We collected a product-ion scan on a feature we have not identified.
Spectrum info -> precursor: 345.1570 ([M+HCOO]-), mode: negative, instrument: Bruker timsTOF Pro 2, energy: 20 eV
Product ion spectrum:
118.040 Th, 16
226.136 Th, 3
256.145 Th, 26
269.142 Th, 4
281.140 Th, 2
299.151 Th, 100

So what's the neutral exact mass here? 300.1586
Ion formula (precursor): C17H21N4O4-
What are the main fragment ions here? 299.151 C16H19N4O2-; 269.142 C15H17N4O-; 256.145 C15H18N3O-; 226.136 C14H16N3-; 118.040 C6H4N3-
What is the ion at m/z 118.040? C6H4N3-
Loss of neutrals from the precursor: CH2O2 (formic acid from the adduct) to 299.151
Determine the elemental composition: C16H20N4O2
In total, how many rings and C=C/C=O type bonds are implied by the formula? 9
Q: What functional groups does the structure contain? amide; aniline nitrogen; nitrile; pyridine; piperidine
Can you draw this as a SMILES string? N#Cc1cc(N2CCC(C3OCCC3C(N)=O)CC2)ccn1
